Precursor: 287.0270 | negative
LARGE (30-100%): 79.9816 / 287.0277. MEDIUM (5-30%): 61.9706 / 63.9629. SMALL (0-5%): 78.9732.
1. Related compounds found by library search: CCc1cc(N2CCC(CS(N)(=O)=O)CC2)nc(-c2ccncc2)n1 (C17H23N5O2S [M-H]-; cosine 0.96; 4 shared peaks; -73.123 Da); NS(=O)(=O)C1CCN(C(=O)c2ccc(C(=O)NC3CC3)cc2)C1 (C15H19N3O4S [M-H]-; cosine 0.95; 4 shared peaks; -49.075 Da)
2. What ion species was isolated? [M-H]-
3. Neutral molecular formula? C11H13ClN2O3S
4. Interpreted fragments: 79.9816 H2NO2S-; 78.9732 HNO2S-; 63.9629 O2S-; 61.9706 NOS-
5. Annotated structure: NS(=O)(=O)C1CCN(C(=O)c2ccc(Cl)cc2)C1
6. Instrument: Bruker timsTOF Pro 2
7. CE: stepped 20/40/60 eV
8. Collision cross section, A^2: 164.8
